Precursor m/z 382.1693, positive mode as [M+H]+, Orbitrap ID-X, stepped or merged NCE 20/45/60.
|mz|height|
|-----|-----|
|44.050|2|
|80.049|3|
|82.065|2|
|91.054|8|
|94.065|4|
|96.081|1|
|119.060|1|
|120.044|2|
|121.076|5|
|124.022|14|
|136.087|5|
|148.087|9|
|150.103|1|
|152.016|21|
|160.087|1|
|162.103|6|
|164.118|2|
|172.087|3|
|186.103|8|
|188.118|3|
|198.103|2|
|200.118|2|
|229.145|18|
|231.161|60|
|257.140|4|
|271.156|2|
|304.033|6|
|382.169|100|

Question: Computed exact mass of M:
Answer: 381.1623
Question: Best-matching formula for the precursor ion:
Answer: C20H24N5OS+
Question: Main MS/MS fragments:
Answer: 231.161 C13H19N4+, 229.145 C13H17N4+, 152.016 C7H6NOS+, 148.087 C8H10N3+, 124.022 C6H6NS+
Question: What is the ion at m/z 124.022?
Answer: C6H6NS+
Question: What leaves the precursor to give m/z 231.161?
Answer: C7H5NOS
Question: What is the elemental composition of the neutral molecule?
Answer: C20H23N5OS
Question: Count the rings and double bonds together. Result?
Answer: 12
Question: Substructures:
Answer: amide; aniline nitrogen; thioether; pyridine; pyrrolidine
Question: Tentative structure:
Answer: O=C(CSc1ccncc1)N1CC2CN(c3ccc(C4CC4)nn3)CC2C1
